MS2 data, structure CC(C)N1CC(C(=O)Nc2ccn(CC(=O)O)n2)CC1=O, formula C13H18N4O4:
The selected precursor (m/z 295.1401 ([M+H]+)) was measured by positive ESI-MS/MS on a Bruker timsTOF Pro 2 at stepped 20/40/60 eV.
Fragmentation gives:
below 5%: 84.0450, 108.0567, 122.0359 | 5-30%: 72.0814, 96.0565, 122.0719, 142.0621, 150.0670, 196.0723, 253.0934, 295.1404 | above 30% of base peak: 178.0621, 224.0670
